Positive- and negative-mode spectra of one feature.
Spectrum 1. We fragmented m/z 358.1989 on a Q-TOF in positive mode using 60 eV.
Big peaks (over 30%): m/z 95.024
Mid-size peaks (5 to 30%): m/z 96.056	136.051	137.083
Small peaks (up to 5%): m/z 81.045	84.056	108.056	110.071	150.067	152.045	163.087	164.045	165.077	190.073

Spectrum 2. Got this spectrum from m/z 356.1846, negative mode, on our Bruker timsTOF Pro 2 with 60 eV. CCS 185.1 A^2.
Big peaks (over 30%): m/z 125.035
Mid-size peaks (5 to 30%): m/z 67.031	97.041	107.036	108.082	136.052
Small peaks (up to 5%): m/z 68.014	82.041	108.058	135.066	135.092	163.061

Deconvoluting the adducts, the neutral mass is 357.1916 from 358.1989 as [M+H]+, 357.1919 from 356.1846 as [M-H]-.
Give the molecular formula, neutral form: C17H23N7O2. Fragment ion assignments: from the [M+H]+ precursor, 190.073 C8H8N5O+, 137.083 C6H9N4+, 136.051 C6H6N3O+, 96.056 C4H6N3+, 95.024 C4H3N2O+. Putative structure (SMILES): CNC(=O)C1Cn2c(C)nnc2CN1C(=O)c1ccnn1C1CCCC1.
